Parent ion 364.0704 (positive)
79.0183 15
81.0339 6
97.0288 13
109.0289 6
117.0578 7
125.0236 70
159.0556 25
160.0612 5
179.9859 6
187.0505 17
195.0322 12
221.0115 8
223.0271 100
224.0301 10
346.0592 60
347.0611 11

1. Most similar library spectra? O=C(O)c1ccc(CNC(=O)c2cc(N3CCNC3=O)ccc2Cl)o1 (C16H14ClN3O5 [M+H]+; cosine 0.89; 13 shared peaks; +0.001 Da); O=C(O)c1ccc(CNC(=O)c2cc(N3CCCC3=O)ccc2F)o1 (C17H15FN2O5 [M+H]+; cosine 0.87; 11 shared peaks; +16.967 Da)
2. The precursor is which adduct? [M+H]+
3. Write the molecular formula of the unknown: C16H14ClN3O5
4. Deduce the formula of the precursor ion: C16H15ClN3O5+
5. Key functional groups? carboxylic acid, amide, urea, benzene ring, furan, aryl chloride
6. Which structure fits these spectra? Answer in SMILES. O=C(NCc1ccc(C(=O)O)o1)c1ccc(Cl)c(N2CCNC2=O)c1
7. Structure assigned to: 5-({[4-chloro-3-(2-oxoimidazolidin-1-yl)phenyl]formamido}methyl)furan-2-carboxylic acid
8. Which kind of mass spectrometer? Bruker timsTOF Pro 2
9. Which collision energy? stepped 20/40/60 eV
10. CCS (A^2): 176.3
